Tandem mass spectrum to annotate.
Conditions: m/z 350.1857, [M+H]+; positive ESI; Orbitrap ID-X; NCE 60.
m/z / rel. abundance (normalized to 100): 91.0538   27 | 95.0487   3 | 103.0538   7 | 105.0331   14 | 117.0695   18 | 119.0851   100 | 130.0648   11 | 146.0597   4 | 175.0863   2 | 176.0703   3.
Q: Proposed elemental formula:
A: C21H23N3O2
Q: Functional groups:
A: urea; benzene ring
Q: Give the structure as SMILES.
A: Cc1ccc(C(C)N(C)C(=O)NCc2cc(-c3ccccc3)on2)cc1
